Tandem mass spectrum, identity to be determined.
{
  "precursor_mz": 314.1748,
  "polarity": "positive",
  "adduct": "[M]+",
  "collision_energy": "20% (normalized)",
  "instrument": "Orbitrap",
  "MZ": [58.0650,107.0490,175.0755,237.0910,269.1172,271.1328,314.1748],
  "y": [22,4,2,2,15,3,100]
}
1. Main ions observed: 271.1328 C17H19O3+; 269.1172 C17H17O3+; 107.0490 C7H7O+; 58.0650 C3H8N+
2. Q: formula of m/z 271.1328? C17H19O3+
3. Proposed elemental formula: C19H24NO3+
4. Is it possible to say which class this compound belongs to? Organoheterocyclic compounds / Isoquinolines and derivatives
5. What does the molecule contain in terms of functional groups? phenol, methoxy, quaternary ammonium, benzene ring
6. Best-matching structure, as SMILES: COc1cc2c(cc1O)CC[N+](C)(C)C2Cc1ccc(O)cc1
7. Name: Lotusine
8. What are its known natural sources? Nelumbo nucifera, Magnolia officinalis
